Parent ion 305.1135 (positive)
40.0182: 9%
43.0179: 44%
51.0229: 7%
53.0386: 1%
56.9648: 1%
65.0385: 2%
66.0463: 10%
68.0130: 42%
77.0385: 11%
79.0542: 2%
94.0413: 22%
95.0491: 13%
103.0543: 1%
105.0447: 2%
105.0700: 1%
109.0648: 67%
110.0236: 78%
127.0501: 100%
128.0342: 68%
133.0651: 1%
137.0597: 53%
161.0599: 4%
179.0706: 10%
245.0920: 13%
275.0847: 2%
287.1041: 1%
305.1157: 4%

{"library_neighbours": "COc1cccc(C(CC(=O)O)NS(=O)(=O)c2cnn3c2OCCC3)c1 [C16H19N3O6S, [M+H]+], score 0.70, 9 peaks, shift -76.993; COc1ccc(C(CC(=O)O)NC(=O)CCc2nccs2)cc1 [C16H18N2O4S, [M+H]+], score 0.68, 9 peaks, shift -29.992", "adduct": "[M+H]+", "formula": "C15H16N2O5", "fragments": "127.0501 C5H7N2O2+; 110.0236 C5H4NO2+; 109.0648 C7H9O+", "diagnostic_ions": "77.0385 = phenyl", "smiles": "COc1cccc(C(CC(=O)O)NC(=O)c2ncoc2C)c1", "instrument": "Orbitrap ID-X, MSn scans merged into one pseudo-MS2", "collision_energy": "stepped or merged NCE 15/20/40/60"}
